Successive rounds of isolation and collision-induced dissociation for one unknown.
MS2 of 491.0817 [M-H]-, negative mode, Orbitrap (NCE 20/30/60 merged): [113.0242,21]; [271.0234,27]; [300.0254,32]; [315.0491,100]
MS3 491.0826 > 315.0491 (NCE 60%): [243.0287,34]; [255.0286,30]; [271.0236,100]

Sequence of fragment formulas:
C22H19O13- -(C6H8O6)-> C16H11O7-
{"formula": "C22H20O13", "name": "Isorhamnetin 3-glucuronide", "smiles": "COc1cc(-c2oc3cc(O)cc(O)c3c(=O)c2OC2OC(C(=O)O)C(O)C(O)C2O)ccc1O"}
